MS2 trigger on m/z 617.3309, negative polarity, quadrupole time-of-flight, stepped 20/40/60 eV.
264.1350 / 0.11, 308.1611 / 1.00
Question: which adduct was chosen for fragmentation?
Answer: [2M-H]-
Question: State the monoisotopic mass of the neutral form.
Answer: 309.1689
Question: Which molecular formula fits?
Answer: C15H23N3O4
Question: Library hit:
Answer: rac-(5R,7S)-N-[4-(hydroxymethyl)oxan-4-yl]-5,7-dimethyl-1H,4H,5H,7H-pyrano[3,4-c]pyrazole-3-carboxamide
Question: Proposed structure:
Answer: CC1Cc2c(C(=O)NC3(CO)CCOCC3)n[nH]c2C(C)O1
